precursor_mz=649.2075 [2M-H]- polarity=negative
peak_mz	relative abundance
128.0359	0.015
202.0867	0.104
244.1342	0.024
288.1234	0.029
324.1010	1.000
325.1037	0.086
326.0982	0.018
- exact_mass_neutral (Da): 325.1081
- Formula: C16H20ClNO4
- What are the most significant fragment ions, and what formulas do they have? 324.1010 C16H19ClNO4-; 202.0867 C12H12NO2-
- Translate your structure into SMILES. CCC(NC(=O)C1(c2ccccc2Cl)CCOCC1)C(=O)O
- Instrument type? Bruker timsTOF Pro 2
- CE: 20/40/60 eV combined
- CCS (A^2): 238.8
